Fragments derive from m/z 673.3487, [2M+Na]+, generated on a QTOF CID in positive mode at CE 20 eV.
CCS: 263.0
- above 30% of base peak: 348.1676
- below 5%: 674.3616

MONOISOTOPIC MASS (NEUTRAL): 325.1790
Which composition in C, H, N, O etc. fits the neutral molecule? C19H23N3O2
Which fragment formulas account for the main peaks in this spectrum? 348.1676 C19H23N3NaO2+
DBE: 10
